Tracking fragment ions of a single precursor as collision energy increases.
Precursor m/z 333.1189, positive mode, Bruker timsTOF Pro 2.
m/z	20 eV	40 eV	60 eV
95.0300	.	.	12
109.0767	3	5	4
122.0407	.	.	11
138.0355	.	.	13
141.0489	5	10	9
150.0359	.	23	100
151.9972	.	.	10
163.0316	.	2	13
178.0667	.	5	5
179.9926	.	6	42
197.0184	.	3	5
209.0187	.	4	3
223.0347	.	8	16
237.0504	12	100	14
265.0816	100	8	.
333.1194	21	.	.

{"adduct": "[M+H]+", "formula": "C16H17FN4OS", "smiles": "CCn1c(SCCCn2ccnc2)nc2ccc(F)cc2c1=O", "name": "3-ethyl-6-fluoro-2-{[3-(1H-imidazol-1-yl)propyl]sulfanyl}-3,4-dihydroquinazolin-4-one"}
